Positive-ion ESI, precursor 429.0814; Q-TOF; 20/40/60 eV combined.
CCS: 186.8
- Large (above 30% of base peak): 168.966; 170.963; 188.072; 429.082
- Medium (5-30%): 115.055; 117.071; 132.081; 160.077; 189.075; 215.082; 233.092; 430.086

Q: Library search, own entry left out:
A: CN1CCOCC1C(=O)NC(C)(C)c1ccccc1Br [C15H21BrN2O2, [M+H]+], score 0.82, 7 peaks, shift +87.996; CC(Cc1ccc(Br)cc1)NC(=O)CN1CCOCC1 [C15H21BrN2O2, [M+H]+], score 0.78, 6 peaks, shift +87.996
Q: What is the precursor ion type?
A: [M+H]+
Q: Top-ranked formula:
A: C21H21BrN2O3
Q: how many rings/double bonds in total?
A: 12
Q: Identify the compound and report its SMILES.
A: COc1cccc2c(=O)c(C)c(C(=O)NC(C)Cc3ccccc3Br)[nH]c12
